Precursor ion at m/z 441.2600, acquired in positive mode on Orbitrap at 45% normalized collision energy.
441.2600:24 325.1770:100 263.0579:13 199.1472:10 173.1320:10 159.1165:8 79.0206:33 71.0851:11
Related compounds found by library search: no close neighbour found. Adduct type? [M+Na]+. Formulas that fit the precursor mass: C23H40F2O2S (-2.2 ppm), C19H31FN10 (-2.2 ppm), C25H38O5 (-2.7 ppm), C18H38N6O3S (-4.4 ppm), C16H32F2N10O (-5.0 ppm); 22 CHNOPSFCl formulas within 5 ppm. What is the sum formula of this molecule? C25H38O5. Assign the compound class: Organoheterocyclic compounds > Lactones. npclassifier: Polyketides / Cyclic polyketides. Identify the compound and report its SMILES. CCC(C)(C)C(=O)OC1CC(C)C=C2C=CC(C)C(CCC3CC(O)CC(=O)O3)C21. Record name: simvastatin. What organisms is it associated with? Neosartorya udagawae, Aspergillus udagawae.
